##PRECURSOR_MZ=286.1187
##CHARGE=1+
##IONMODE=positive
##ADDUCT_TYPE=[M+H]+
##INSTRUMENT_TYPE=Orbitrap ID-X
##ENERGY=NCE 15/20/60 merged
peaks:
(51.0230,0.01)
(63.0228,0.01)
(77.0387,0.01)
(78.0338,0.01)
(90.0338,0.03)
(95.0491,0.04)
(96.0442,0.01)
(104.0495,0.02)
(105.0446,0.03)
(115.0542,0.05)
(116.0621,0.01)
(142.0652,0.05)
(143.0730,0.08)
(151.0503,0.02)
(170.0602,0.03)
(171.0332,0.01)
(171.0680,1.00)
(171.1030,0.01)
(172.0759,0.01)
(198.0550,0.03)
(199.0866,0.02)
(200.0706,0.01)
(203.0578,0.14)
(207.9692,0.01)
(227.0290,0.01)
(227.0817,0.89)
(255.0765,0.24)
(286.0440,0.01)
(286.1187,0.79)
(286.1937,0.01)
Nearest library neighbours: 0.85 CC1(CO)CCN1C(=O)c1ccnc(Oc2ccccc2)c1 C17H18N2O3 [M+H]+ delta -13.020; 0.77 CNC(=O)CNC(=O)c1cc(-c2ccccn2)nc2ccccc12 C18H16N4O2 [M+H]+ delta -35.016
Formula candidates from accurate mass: C15H15N3O3 (+0.3 ppm), C7H17ClFN7O2 (-0.7 ppm), C10H15F4N3O2 (+4.9 ppm); 14 CHNOPSFCl formulas within 5 ppm
Write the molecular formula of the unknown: C15H15N3O3
Q: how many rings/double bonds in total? 10
What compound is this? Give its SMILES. CNC(=O)CNC(=O)c1ccnc(Oc2ccccc2)c1
